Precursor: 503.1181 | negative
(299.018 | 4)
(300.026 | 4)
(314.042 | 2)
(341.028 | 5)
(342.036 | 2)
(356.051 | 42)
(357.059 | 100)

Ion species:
[M-H]-
Formula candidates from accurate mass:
C15H29ClF4N4O4S2 (-0.2 ppm), C23H19F3N4O6 (-0.6 ppm), C31H21ClN2O3 (+2.6 ppm), C24H24O12 (-2.8 ppm), C22H27Cl2FN2O6 (+4.7 ppm); 257 CHNOPSFCl formulas within 5 ppm
Assigned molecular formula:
C24H24O12
Assigned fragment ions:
357.059 C18H13O8-, 356.051 C18H12O8-, 341.028 C17H9O8-, 300.026 C15H8O7-, 299.018 C15H7O7-
Compound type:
Phenylpropanoids and polyketides > Flavonoids > Flavonoid glycosides
List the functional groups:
ester; phenol; alcohol; methoxy; glycoside; benzene ring
Structure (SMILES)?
COc1cc(O)c2c(=O)c(OC3OC(C)C(O)C(O)C3O)c(-c3ccc(O)cc3)oc2c1OC(C)=O
Instrument:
Orbitrap ID-X
CE:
30% (normalized)
